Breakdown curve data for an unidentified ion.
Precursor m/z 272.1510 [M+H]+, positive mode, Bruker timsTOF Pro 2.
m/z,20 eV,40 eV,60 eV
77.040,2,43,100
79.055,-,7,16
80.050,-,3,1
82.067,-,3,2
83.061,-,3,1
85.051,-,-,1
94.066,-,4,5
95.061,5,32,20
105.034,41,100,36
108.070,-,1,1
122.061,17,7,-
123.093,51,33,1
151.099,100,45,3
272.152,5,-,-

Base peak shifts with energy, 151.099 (C7H11N4+) first, then 77.040 (C6H5+) at the top of the ramp.
Neutral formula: C14H17N5O. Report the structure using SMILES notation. Cn1nnc(C2(NC(=O)c3ccccc3)CCCC2)n1. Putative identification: N-[1-(2-methyl-2H-1,2,3,4-tetrazol-5-yl)cyclopentyl]benzamide.
